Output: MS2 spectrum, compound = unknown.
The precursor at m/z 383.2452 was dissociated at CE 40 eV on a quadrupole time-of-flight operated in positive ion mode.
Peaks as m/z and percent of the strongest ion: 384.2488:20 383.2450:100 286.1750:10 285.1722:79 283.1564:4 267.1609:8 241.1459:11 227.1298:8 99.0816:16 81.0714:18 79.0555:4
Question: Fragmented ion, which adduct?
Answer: [M+H]+
Question: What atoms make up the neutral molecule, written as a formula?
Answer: C22H30N4O2
Question: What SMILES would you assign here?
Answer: CC1CN(c2nnc(C3CCc4ccccc43)n2CC2CCCCO2)CCO1
Question: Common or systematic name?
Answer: 4-[5-(2,3-dihydro-1H-inden-1-yl)-4-[(oxan-2-yl)methyl]-4H-1,2,4-triazol-3-yl]-2-methylmorpholine
